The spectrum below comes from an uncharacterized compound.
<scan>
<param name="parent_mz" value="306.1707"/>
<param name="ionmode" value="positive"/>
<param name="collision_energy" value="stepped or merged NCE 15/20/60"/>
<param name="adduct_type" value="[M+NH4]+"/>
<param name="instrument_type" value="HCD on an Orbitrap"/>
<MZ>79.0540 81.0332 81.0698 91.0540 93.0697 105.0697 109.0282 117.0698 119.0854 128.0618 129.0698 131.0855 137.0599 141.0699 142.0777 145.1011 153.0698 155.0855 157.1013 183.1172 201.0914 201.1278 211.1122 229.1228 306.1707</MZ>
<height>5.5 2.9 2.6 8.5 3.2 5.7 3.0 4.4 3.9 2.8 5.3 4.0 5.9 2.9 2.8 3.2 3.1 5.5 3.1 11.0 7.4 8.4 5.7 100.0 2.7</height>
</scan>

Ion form [M+NH4]+; neutral M computed as 306.1707 - 18.0338 = 288.1369.
Candidates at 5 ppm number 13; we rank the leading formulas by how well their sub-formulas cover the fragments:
C17H20O4 +2.5 ppm, 96%
C10H20N6O2S +0.1 ppm, 76%
C7H18F2N6O4 +3.9 ppm, 76%
C8H22FN4O4P +2.1 ppm, 74%
Checked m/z 201.1278 again - fits C14H17O+ under C17H20O4, nothing fits under C10H20N6O2S.
Fragment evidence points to C17H20O4; deviation +2.5 ppm, 8 rings plus double bonds.
Working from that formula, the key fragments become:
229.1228 C15H17O2+, loss of C2H7NO2
201.1278 C14H17O+, loss of C3H7NO3
201.0914 C13H13O2+, loss of C4H11NO2
183.1172 C14H15+, loss of C3H9NO4
137.0599 C8H9O2+, loss of C9H15NO2
105.0697 C8H9+, loss of C9H15NO4
91.0540 C7H7+, loss of C10H17NO4
Confirmed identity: Zaluzanin D, C17H20O4, C=C1C(=O)OC2C1CCC(=C)C1CC(OC(C)=O)C(=C)C12
Classify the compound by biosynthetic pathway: Terpenoids; Sesquiterpenoids; Guaiane sesquiterpenoids
